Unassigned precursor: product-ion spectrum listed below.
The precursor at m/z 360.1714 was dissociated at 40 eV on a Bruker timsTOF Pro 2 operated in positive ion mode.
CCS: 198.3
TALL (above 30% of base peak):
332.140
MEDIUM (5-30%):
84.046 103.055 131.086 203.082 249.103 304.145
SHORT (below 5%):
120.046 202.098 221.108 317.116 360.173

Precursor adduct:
[M+H]+
Theoretical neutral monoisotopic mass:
359.1634
Determine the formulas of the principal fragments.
332.140 C20H18N3O2+; 317.116 C19H15N3O2+; 304.145 C19H18N3O+; 131.086 C10H11+; 103.055 C8H7+
NEUTRAL_LOSSES:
C2H4 (ethylene) to 332.140
Write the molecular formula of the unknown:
C22H21N3O2
Ring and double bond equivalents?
14
Elucidated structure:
Cc1cc(=O)[nH]c(-c2ccc(NC(=O)C3(c4ccccc4)CCC3)cc2)n1
